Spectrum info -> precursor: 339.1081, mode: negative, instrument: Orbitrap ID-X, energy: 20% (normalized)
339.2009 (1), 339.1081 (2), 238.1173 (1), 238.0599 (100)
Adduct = [M-H]-
Formula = C15H15F3N4O2
Smiles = CC(CO)NC(=O)Nc1cnc(-c2cccc(C(F)(F)F)c2)cn1
